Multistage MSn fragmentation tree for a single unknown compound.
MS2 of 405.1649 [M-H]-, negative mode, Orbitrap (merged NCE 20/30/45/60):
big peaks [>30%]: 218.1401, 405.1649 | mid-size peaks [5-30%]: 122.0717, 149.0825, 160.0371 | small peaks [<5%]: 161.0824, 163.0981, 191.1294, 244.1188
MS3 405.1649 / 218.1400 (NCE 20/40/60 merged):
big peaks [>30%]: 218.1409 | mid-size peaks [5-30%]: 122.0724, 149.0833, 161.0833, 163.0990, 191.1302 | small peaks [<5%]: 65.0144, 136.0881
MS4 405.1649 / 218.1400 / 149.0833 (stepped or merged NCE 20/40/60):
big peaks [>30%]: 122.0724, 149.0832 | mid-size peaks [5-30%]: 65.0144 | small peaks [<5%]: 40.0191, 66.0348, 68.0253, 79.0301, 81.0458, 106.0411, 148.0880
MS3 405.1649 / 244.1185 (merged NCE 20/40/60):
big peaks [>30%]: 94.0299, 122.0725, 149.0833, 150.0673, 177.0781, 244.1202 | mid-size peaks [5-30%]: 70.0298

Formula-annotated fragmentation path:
C19H20F3N6O-, minus C8H4F3NO gives C11H16N5-, minus C4H7N gives C7H9N4-
C19H20F3N6O-, minus C7H6F3N gives C12H14N5O-
{"formula": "C19H21F3N6O", "name": "4-{3-METHYL-2H,3H-IMIDAZO[1,2-C]PYRIMIDIN-7-YL}-N-[4-(TRIFLUOROMETHYL)PHENYL]PIPERAZINE-1-CARBOXAMIDE", "smiles": "CC1CN=C2C=C(N3CCN(C(=O)Nc4ccc(C(F)(F)F)cc4)CC3)N=CN21"}
